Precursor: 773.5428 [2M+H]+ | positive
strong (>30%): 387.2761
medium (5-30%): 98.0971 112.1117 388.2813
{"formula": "C22H34N4O2", "rdbe": "8", "smiles": "Cc1ccc(NC(=O)CN2CCC(C)CC2)cc1NC(=O)CN1CCCCC1", "instrument": "Bruker timsTOF Pro 2", "collision_energy": "stepped 20/40/60 eV", "ccs": "285.5"}
